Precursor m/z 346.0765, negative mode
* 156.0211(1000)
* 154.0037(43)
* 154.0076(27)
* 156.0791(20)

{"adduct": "[M-H]-", "formula": "C14H16ClF2N3O3", "precursor_ion": "C14H15ClF2N3O3-", "smiles": "CN1CC(NC(=O)NCc2cc(Cl)ccc2OC(F)F)CC1=O", "instrument": "Bruker timsTOF Pro 2", "collision_energy": "40 eV", "ccs": "175.5"}
